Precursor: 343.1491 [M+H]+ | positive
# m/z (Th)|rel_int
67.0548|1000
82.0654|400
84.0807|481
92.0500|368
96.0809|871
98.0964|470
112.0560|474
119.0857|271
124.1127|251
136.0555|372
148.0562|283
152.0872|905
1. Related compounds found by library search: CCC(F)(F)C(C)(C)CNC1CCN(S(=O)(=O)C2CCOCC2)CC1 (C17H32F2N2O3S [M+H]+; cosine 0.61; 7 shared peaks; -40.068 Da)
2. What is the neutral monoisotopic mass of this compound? 342.1413
3. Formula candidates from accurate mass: C16H23FN2O3S (+1.4 ppm), C14H25F3N2S2 (+2.0 ppm), C16H18N6O3 (-6.5 ppm); 64 CHNOPSFCl formulas within 10 ppm
4. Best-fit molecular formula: C16H23FN2O3S
5. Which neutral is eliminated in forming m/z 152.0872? C7H13NO3S
6. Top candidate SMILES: O=S(=O)(C1CCOCC1)N1CCC(Nc2ccccc2F)CC1
7. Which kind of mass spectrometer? Bruker timsTOF Pro 2
8. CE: 60 eV
9. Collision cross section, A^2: 175.5
